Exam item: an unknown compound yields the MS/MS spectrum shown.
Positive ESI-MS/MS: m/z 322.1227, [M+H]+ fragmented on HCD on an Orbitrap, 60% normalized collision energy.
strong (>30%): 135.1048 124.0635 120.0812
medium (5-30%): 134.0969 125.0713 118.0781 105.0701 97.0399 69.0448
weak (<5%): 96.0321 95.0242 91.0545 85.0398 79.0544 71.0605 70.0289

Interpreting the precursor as [M+H]+ gives M = 322.1227 - 1.0073, i.e. 321.1154 Da.
Taking C15H19N3O3S from the 27 candidates at 5 ppm (+2.2 ppm error, RDBE 8).
Product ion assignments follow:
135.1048 C9H13N+, loss of C6H7N2O3S
134.0969 C9H12N+, loss of C6H8N2O3S
125.0713 C6H9N2O+, loss of C9H11NO2S
124.0635 C6H8N2O+, loss of C9H12NO2S
120.0812 C8H10N+, loss of C7H10N2O3S
105.0701 C8H9+, loss of C7H11N3O3S
97.0399 C4H5N2O+, loss of C11H15NO2S
Fragments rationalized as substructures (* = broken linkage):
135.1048 *N(C)c1cccc(C)c1C
134.0969 *N(C)c1cccc(C)c1C
125.0713 *c1cnn2c1OCCC2
124.0635 *c1cnn2c1OCCC2
Structure: Cc1cccc(N(C)S(=O)(=O)c2cnn3c2OCCC3)c1C (C15H19N3O3S).
